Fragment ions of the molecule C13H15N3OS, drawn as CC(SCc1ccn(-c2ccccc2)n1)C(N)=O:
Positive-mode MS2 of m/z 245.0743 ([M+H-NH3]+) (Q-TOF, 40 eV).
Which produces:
157.076 : 100 <C10H9N2+>; 156.069 : 2 <C10H8N2+>; 155.058 : 2 <C10H7N2+>; 130.066 : 14; 128.052 : 3; 128.049 : 2 <C9H6N+>; 117.061 : 6; 117.058 : 6; 102.047 : 3
Collision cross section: 148.4
